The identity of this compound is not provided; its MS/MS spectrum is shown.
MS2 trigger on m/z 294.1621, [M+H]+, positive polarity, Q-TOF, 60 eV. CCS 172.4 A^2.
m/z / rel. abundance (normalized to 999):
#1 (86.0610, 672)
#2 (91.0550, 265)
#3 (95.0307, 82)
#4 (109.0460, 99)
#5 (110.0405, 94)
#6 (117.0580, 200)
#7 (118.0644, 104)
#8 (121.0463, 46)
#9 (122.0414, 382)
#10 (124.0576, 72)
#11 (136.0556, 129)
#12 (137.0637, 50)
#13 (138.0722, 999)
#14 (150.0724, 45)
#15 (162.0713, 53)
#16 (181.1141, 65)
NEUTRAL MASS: 293.1540
PRECURSOR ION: C15H21FN3O2+
FRAGMENTS: 138.0722 C8H9FN+; 136.0556 C8H7FN+; 122.0414 C7H5FN+; 118.0644 C8H8N+; 110.0405 C6H5FN+; 109.0460 C7H6F+; 95.0307 C6H4F+; 86.0610 C4H8NO+
FORMULA: C15H20FN3O2
RDBE: 7
GROUPS: amide; secondary amine; aniline nitrogen; benzene ring; piperazine; morpholine; aryl fluoride
SMILES: O=C(C1CNCCO1)N1CCN(c2ccccc2F)CC1
NAME: 2-[4-(2-fluorophenyl)piperazine-1-carbonyl]morpholine
